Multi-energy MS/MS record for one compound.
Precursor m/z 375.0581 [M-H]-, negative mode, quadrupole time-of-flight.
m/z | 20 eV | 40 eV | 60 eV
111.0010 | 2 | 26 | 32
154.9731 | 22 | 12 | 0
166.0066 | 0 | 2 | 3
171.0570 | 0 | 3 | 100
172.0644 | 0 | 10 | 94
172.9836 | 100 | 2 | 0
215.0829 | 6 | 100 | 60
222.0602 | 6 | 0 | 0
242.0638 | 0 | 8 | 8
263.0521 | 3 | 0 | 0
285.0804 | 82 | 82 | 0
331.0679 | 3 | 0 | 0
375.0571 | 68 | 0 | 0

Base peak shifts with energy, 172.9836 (C7H6ClOS-) first, then 171.0570 (C10H7N2O-) at the top of the ramp.
Give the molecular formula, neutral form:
C18H17ClN2O3S
Canonical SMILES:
CC(=O)N1CCc2cc(NC(=O)CS(=O)c3ccc(Cl)cc3)ccc21
Any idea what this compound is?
N-(1-acetyl-2,3-dihydro-1H-indol-5-yl)-2-(4-chlorobenzenesulfinyl)acetamide
